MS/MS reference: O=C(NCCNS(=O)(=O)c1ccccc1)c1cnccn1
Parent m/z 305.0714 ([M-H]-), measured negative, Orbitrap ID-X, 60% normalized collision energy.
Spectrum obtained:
41.9980 = 0.157
78.9728 = 0.037
79.9806 = 0.056
92.0500 = 0.687
156.0117 = 1.000
